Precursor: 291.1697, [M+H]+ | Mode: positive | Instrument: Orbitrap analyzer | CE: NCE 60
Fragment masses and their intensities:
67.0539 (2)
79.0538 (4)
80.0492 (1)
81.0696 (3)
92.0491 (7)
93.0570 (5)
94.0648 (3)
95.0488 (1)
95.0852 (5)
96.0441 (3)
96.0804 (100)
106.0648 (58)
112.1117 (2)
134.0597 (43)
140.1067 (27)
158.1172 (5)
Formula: C16H22N2O3
Rdbe: 7
Smiles: O=C(O)CCC1CCCN(C(=O)CCc2cccnc2)C1
